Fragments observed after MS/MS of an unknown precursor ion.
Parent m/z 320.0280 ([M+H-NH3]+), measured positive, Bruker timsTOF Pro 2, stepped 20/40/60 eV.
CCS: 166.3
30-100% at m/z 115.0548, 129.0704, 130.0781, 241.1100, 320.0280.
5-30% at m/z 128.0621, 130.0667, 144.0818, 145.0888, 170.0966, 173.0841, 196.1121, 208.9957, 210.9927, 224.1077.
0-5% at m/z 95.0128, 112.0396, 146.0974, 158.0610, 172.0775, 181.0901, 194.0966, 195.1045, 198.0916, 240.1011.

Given [M+H-NH3]+, one obtains M = 320.0280 + 16.0193 = 336.0473 Da.
The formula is C15H17BrN2O2 (-0.2 ppm, RDBE 8).
Annotated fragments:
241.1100 C15H15NO2+, loss of a bromine radical (Br)
173.0841 C11H11NO+, loss of C4H4BrO
130.0781 C10H10+, loss of C5H5BrNO2
129.0704 C10H9+, loss of C5H6BrNO2
115.0548 C9H7+, loss of C6H8BrNO2
Cleaved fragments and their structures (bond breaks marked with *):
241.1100 *C(=O)C1CC1C(=O)N1CCc2cc(C)c(*)cc2C1
173.0841 *C(=O)N1CCc2cc(C)c(*)cc2C1
Pretty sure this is rac-(1R,2S)-2-(7-bromo-6-methyl-1,2,3,4-tetrahydroisoquinoline-2-carbonyl)cyclopropane-1-carboxamide, C15H17BrN2O2, SMILES Cc1cc2c(cc1Br)CN(C(=O)C1CC1C(N)=O)CC2.
